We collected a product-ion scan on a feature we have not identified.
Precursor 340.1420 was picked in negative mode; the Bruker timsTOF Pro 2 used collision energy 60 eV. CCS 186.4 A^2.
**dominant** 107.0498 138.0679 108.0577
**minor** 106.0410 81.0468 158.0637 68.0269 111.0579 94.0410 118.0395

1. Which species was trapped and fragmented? [M-H]-
2. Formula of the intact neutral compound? C17H19N5O3
3. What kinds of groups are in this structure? amide; methoxy; urea; benzene ring; pyrimidine
4. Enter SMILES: COCc1cc(NC(=O)N2CCc3c(cccc3C(N)=O)C2)ncn1
